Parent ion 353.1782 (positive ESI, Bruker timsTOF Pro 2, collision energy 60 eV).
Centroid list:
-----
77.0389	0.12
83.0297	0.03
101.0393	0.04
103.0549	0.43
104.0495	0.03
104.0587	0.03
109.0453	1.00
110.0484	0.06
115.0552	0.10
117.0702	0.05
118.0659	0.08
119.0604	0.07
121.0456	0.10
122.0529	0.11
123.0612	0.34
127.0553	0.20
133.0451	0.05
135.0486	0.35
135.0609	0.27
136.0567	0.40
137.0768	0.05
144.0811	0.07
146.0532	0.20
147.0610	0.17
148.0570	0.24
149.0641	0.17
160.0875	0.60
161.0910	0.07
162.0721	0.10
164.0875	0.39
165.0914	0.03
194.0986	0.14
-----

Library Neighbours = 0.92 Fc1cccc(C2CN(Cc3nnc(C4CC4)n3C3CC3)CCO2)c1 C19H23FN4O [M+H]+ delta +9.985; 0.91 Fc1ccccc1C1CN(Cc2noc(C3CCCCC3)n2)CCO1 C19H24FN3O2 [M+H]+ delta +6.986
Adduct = [M+H]+
Neutral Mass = 352.1699
Formula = C20H21FN4O
Fragments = 164.0875 C10H11FN+, 148.0570 C9H7FN+, 146.0532 C10H7F+, 136.0567 C8H7FN+, 135.0609 C9H8F+, 135.0486 C8H6FN+, 123.0612 C8H8F+, 109.0453 C7H6F+
Diagnostic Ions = 109.0453 = fluorobenzyl
Smiles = Cn1c(CN2CCOC(c3ccc(F)cc3)C2)nnc1-c1ccccc1
